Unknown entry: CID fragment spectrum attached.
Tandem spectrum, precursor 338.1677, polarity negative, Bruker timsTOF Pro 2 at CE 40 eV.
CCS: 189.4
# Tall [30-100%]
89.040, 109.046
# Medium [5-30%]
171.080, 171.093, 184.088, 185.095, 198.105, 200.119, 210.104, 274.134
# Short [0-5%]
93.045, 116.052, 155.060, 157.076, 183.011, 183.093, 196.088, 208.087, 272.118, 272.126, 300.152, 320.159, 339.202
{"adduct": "[M-H]-", "neutral_mass": "339.1747", "formula": "C20H22FN3O", "rdbe": "11", "groups": "alcohol, aniline nitrogen, benzene ring, pyrazole, aryl fluoride", "smiles": "Cc1ccccc1-c1cc(NCc2cccc(C)c2F)n(CCO)n1"}
